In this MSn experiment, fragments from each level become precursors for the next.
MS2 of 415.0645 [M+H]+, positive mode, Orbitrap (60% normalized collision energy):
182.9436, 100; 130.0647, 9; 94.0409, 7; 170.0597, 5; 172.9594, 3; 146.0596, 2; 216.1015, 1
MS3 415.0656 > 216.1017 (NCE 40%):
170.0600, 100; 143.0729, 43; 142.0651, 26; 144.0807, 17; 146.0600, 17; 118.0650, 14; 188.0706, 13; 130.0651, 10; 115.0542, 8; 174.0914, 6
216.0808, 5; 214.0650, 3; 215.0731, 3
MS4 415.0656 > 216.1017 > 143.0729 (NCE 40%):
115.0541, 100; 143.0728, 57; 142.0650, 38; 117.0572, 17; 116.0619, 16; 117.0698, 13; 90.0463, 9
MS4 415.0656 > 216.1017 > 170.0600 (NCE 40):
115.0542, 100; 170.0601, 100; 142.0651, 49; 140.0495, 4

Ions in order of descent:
C20H20BrN2O3+ -(C7H6BrNO)-> C13H14NO2+ -(C3H5O2)-> C10H9N+
C20H20BrN2O3+ -(C7H6BrNO)-> C13H14NO2+ -(C2H6O)-> C11H8NO+
FORMULA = C20H19BrN2O3
SMILES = c12ccccc1c(CC(NC(=O)c1ccccc1Br)C(=O)OCC)c[nH]2
